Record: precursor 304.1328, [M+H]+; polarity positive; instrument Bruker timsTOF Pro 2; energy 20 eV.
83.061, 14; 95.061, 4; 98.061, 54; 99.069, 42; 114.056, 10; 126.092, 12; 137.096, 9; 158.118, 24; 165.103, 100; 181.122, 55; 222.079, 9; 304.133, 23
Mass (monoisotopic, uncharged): 303.1253. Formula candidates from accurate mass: C12H21N3O4S (+0.8 ppm), C13H14FN7O (+3.8 ppm), C14H23Cl2N3 (-4.6 ppm), C14H19F2NO4 (-8.9 ppm); 40 CHNOPSFCl formulas within 10 ppm. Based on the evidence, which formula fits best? C12H21N3O4S. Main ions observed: 222.079 C8H16NO4S+, 165.103 C9H13N2O+, 99.069 C5H9NO+, 98.061 C5H8NO+, 83.061 C4H7N2+. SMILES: COCCS(=O)(=O)NC1CCCOC1c1cnn(C)c1.
